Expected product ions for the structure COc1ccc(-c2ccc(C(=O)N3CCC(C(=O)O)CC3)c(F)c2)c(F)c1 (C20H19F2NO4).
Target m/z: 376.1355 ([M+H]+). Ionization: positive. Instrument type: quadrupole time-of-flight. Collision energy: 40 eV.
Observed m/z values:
247.057/100,219.062/5,204.039/5,232.034/2
CCS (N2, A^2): 191.6
